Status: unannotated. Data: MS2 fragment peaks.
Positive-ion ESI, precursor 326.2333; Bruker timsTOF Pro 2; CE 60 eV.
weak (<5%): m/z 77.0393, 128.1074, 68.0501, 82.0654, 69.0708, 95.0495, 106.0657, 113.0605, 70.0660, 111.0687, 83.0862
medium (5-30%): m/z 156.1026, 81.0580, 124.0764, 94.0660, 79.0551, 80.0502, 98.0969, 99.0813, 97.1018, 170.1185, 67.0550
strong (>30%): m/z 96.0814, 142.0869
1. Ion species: [M+H]+
2. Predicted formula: C18H31NO4
3. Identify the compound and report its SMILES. CCOC(=O)C1(COC)CCN(C(=O)CC2CCCCC2)CC1
